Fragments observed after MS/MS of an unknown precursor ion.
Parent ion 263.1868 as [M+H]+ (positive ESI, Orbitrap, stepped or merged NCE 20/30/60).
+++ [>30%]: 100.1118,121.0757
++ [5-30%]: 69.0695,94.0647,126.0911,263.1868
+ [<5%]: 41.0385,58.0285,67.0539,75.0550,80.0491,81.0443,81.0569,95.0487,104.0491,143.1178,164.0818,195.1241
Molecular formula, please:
C14H22N4O
What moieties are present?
urea; pyrazole
Predicted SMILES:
CN(C(=O)NC1CCc2cn[nH]c2C1)C1CCCC1
